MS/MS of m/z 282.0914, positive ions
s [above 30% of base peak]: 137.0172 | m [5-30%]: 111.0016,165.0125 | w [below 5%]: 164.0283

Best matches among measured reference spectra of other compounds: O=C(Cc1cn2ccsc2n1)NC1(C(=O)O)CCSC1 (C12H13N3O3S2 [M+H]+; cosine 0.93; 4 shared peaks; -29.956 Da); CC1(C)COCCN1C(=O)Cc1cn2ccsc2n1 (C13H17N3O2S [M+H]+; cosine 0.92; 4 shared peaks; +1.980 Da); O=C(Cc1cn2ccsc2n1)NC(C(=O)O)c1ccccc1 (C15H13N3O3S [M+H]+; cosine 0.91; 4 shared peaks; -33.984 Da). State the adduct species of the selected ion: [M+H]+. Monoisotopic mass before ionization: 281.0834. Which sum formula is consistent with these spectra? C12H15N3O3S. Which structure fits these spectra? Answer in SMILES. COC(=O)C(C)(C)NC(=O)Cc1cn2ccsc2n1. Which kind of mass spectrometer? Bruker timsTOF Pro 2. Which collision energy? 40 eV. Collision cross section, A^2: 163.5.
